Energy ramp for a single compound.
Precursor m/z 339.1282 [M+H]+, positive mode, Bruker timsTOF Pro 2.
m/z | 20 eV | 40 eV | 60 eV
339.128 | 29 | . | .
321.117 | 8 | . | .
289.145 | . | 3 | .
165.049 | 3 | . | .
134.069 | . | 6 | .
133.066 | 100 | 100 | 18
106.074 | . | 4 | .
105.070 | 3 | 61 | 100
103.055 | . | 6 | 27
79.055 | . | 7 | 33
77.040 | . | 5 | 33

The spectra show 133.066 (C9H9O+) as the strongest signal at low energy, with 105.070 (C8H9+) taking its place at high energy.
formula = C18H18N4OS
smiles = Cc1cc(C)cc(C(=O)Nc2ccccc2Sc2nncn2C)c1
name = 3,5-dimethyl-N-{2-[(4-methyl-4H-1,2,4-triazol-3-yl)sulfanyl]phenyl}benzamide
